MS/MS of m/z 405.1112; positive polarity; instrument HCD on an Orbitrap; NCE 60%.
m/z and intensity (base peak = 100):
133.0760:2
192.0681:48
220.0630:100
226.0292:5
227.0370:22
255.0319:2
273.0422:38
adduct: [M+H]+
neutral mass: 404.1040
formula: C22H17ClN4O2
smiles: CC(=O)Nc1ccc(NC(=O)c2nc3ccccn3c2-c2ccc(Cl)cc2)cc1
name: 3-(4-CHLOROPHENYL)-N-(4-ACETAMIDOPHENYL)IMIDAZO[1,2-A]PYRIDINE-2-CARBOXAMIDE
